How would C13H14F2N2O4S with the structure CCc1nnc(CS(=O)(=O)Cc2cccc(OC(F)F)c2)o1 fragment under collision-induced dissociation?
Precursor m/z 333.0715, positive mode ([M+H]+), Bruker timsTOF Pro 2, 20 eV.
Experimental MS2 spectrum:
[101.0507,30],[112.0632,60] C5H8N2O+,[145.0653,147],[145.0765,112],[146.0611,130],[155.0859,48],[157.0465,1000] C8H7F2O+,[172.0562,25],[172.0887,29],[201.1028,45],[221.1092,28],[229.0965,36],[248.0968,32],[249.1039,617],[267.0945,218],[268.1020,690],[293.0593,727] C13H13N2O4S+,[295.0588,69],[313.0652,174] C13H14FN2O4S+,[333.0721,174] C13H15F2N2O4S+
CCS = 162.4
